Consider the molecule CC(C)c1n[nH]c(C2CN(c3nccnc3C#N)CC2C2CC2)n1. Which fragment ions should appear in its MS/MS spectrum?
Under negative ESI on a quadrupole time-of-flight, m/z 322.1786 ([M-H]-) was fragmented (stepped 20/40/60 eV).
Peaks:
"m/e","Abund"
"119.036","5"
"123.080","16"
"174.104","25"
"188.120","6"
"190.135","34"
"322.179","100"
Ion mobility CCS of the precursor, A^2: 184.7
